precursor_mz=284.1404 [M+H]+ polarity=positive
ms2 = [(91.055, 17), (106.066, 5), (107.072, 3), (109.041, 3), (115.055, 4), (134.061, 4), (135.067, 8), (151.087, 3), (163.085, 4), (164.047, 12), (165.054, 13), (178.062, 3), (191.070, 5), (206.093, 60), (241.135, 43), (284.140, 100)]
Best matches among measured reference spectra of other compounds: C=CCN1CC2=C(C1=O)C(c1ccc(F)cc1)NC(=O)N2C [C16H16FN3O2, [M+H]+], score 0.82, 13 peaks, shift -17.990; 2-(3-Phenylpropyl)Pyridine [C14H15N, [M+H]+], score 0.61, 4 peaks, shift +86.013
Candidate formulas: C10H23Cl2N5 (+0.3 ppm), C8H19ClFN7O (+2.7 ppm), C16H17N3O2 (+3.7 ppm), C13H18F5N (-9.9 ppm); 21 CHNOPSFCl formulas within 10 ppm
Provide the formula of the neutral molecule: C16H17N3O2
Parent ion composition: C16H18N3O2+
Notable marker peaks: 91.055 = benzyl/tropylium
Groups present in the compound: lactam; urea; benzene ring
Top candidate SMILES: C=CCN1CC2=C(C1=O)C(c1ccccc1)NC(=O)N2C
MS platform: Bruker timsTOF Pro 2
CE: stepped 20/40/60 eV
Collision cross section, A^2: 164.0
